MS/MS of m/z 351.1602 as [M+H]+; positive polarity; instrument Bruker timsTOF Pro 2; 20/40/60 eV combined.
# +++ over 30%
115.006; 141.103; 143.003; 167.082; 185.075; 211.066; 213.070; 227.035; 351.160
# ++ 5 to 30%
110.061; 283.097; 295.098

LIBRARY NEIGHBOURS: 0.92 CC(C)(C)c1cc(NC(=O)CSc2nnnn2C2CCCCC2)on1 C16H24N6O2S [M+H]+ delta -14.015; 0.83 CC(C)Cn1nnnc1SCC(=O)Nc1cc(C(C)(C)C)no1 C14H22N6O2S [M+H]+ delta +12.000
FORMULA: C15H22N6O2S
SMILES: CC(C)(C)c1cc(NC(=O)CSc2nnnn2C2CCCC2)on1
